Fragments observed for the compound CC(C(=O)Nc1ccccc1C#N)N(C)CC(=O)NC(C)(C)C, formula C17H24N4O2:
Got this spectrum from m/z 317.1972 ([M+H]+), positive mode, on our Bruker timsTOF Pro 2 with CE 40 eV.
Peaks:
                m/z  relative abundance
             70.065                 373
            104.049                  25
            115.087                 999
            131.061                 494
            145.076                  64
            171.149                 439
            216.113                  61
CCS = 179.5
